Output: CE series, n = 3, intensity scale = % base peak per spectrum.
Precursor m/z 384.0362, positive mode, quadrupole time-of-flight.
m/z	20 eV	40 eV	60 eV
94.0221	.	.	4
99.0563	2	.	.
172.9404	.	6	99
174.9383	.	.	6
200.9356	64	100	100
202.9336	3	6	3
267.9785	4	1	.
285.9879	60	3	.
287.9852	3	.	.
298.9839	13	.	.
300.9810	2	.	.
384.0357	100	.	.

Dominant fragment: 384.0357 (C15H16BrFN3O3+) at low energy, 200.9356 (C7H3BrFO+) at high energy.
So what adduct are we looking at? [M+H]+. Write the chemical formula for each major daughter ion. 285.9879 C11H10BrFNO2+; 200.9356 C7H3BrFO+; 172.9404 C6H3BrF+. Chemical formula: C15H15BrFN3O3. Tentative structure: CCc1nnc(C2CC(O)CN2C(=O)c2cc(F)cc(Br)c2)o1. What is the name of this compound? (3R,5R)-1-(3-bromo-5-fluorobenzoyl)-5-(5-ethyl-1,3,4-oxadiazol-2-yl)pyrrolidin-3-ol.
